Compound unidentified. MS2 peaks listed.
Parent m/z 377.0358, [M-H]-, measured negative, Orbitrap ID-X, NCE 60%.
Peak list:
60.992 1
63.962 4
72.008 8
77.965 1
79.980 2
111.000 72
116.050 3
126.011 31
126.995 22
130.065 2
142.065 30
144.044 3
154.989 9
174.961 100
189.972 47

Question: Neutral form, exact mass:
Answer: 378.0441
Question: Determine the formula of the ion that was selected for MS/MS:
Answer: C17H14ClN2O4S-
Question: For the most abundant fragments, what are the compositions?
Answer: 189.972 C6H5ClNO2S-, 174.961 C6H4ClO2S-, 111.000 C6H4Cl-
Question: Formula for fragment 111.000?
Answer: C6H4Cl-
Question: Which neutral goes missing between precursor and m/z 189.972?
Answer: C11H9NO2
Question: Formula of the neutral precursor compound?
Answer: C17H15ClN2O4S
Question: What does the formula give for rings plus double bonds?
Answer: 11
Question: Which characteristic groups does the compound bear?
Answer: carboxylic acid, sulfonamide, benzene ring, indole, aryl chloride
Question: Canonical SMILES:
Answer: O=C(O)C(Cc1c[nH]c2ccccc12)NS(=O)(=O)c1ccc(Cl)cc1
